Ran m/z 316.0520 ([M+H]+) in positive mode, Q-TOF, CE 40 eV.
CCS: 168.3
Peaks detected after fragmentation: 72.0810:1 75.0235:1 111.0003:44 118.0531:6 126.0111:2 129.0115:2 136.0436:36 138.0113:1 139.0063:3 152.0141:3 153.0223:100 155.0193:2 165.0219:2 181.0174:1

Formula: C12H14ClN3O3S
Smiles: CCS(=O)(=O)NC(C)c1nc(-c2cccc(Cl)c2)no1
